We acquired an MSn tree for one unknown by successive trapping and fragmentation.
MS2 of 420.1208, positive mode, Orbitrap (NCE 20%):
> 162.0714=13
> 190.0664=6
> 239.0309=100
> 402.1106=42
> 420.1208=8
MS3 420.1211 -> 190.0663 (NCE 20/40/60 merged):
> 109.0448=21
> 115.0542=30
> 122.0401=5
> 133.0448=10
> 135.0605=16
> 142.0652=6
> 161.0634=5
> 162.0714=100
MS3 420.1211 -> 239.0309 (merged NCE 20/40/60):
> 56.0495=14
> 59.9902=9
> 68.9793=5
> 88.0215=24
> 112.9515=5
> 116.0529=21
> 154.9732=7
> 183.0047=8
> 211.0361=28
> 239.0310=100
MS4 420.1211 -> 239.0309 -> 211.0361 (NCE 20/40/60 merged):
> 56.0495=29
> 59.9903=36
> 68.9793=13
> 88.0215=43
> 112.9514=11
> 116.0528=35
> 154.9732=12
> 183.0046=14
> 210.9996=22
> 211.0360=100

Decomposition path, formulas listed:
C20H23FN3O2S2+ -(C9H14N2OS2)-> C11H9FNO+
C20H23FN3O2S2+ -(C10H12FNO)-> C10H11N2OS2+ -(CO)-> C9H11N2S2+
{"adduct": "[M+H]+", "formula": "C20H22FN3O2S2", "smiles": "CCN(CC)c1nc2sc(C(=O)N3CCC(O)(c4ccc(F)cc4)C3)cc2s1"}
